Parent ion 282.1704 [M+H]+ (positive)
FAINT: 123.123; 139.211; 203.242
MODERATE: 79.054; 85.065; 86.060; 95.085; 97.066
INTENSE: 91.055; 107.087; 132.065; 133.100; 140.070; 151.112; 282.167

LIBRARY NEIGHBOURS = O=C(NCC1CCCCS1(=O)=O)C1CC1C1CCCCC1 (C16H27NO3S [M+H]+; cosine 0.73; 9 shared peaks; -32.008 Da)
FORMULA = C15H23NO4
FRAGMENTS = 151.112 C10H15O+, 140.070 C7H10NO2+, 133.100 C10H13+, 132.065 C5H10NO3+, 91.055 C7H7+
SMILES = O=C(O)C1CN(C(=O)C2CC2C2CCCCC2)CCO1
INSTRUMENT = Bruker timsTOF Pro 2
COLLISION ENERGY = stepped 20/40/60 eV
CCS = 240.8
